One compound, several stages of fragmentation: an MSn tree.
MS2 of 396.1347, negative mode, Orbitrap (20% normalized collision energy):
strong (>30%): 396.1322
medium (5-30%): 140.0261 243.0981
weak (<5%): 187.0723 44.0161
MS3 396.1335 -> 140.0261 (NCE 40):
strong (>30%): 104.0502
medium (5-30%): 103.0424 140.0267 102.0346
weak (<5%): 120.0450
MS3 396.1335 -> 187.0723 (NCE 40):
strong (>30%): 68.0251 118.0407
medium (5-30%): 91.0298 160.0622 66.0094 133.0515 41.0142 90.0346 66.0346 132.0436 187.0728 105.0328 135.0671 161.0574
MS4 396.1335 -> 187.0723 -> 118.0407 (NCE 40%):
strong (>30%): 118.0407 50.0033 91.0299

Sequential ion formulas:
C19H19ClN7O- -(C11H12ClNO)-> C8H7N6- -(C2H3N3)-> C6H4N3-
1. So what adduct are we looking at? [M-H]-
2. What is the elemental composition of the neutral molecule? C19H20ClN7O
3. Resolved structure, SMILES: Cc1ccc(NC(=O)C2CCCN(c3ccc(-n4cncn4)nn3)C2)c(Cl)c1
